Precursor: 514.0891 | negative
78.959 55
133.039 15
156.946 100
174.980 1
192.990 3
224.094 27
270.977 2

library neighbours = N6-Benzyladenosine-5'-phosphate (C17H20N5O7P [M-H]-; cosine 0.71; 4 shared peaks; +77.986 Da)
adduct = [M-H]-
neutral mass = 515.0971
formula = C18H23N5O9P2
diagnostic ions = 78.959 = metaphosphate
class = Purine ribonucleotides
smiles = O=P(O)(O)CP(=O)(O)OCC1OC(n2cnc3c(NCc4ccccc4)ncnc32)C(O)C1O
instrument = Orbitrap ID-X
collision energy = 60% (normalized)
